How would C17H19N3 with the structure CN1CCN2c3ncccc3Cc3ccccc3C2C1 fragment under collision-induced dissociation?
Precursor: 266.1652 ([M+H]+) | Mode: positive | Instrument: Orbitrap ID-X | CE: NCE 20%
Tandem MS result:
STRONG [> 30 %]: m/z 266.1657 [C17H20N3+],195.0920 [C13H11N2+],72.0808 [C4H10N+]
MEDIUM [5–30 %]: m/z 209.1078 [C14H13N2+]
WEAK [≤ 5 %]: m/z 223.1237 [C15H15N2+]
